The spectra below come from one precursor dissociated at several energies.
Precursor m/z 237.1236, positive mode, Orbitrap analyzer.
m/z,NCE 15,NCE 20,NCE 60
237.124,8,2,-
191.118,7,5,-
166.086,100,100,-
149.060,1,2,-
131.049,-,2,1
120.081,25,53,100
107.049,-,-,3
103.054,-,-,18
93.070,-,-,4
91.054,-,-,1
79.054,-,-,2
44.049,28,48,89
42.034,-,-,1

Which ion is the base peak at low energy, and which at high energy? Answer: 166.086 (C9H12NO2+) and 120.081 (C8H10N+), respectively.
Question: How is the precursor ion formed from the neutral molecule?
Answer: [M+H]+
Question: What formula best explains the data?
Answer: C12H16N2O3
Question: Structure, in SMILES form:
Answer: CC(N)C(=O)NC(Cc1ccccc1)C(=O)O
Question: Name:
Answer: Ala-phe
